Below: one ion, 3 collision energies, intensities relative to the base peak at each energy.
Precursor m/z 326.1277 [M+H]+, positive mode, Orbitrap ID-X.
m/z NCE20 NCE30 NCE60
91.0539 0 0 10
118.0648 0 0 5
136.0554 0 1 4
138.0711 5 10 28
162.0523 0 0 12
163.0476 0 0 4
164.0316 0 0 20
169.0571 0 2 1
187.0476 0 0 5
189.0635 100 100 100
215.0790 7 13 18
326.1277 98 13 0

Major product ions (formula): 215.0790 C10H10F3N2+, 189.0635 C8H8F3N2+, 138.0711 C8H9FN+. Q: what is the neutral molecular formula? C16H15F4N3. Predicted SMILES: c1ccc(N2CCN(c3cc(C(F)(F)F)ccn3)CC2)c(F)c1.
